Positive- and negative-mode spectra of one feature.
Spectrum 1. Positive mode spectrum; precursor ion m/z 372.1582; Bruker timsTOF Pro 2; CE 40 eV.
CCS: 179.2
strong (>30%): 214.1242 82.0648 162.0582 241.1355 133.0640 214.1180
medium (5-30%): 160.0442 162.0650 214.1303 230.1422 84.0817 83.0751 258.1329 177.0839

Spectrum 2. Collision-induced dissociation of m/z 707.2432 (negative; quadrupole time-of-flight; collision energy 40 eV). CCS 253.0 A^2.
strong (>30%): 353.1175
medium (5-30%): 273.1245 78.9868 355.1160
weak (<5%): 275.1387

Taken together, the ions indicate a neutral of 354.1244 from 372.1582 as [M+NH4]+, 354.1252 from 707.2432 as [2M-H]-.
1. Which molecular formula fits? C16H22N2O5S
2. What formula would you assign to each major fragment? from the [M+NH4]+ precursor, 214.1242 C14H16NO+, 162.0582 C6H12NO2S+, 160.0442 C6H10NO2S+, 133.0640 C9H9O+, 82.0648 C5H8N+
3. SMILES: CS(=O)(=O)N1CCCCC1C(=O)NCCc1cccc(C(=O)O)c1
